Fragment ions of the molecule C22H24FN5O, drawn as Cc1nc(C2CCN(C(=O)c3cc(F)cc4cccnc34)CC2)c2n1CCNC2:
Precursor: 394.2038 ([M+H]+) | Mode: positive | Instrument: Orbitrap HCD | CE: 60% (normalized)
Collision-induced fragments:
135.0917	7
146.0401	8
149.1073	5
161.1073	24
164.0506	17
164.1183	4
174.0350	52
192.0455	100
